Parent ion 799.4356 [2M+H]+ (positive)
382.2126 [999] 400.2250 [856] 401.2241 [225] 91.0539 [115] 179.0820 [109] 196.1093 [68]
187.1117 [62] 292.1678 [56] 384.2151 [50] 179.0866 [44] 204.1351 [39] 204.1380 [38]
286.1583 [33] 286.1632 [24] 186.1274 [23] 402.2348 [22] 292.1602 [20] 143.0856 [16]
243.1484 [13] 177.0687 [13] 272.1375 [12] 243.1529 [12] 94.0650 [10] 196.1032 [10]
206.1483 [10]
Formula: C22H29N3O4
Diagnostic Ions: 91.0539 = benzyl/tropylium
Smiles: CC1Cc2c(C(=O)N(Cc3ccccc3)CC3(O)CCOCC3)n[nH]c2C(C)O1
Instrument: Bruker timsTOF Pro 2
Collision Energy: stepped 20/40/60 eV
Ccs: 285.3
